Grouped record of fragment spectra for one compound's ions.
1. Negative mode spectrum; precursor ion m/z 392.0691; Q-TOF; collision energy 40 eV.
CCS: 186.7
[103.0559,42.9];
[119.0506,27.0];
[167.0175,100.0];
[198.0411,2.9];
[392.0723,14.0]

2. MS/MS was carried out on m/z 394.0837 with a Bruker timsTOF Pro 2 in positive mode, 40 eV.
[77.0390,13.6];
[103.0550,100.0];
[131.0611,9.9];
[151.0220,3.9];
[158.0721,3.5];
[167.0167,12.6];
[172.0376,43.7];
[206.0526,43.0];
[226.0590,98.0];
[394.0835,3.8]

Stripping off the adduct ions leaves 393.0764 from 392.0691 as [M-H]-; 393.0764 from 394.0837 as [M+H]+.
Formula: C18H14F3N3O2S
Fragments: from the [M+H]+ precursor, 226.0590 C10H7F3N3+, 206.0526 C10H6F2N3+, 167.0167 C8H7O2S+, 77.0390 C6H5+
Smiles: C=Cc1ccc(S(=O)(=O)Nc2cnn(-c3ccccc3)c2C(F)(F)F)cc1
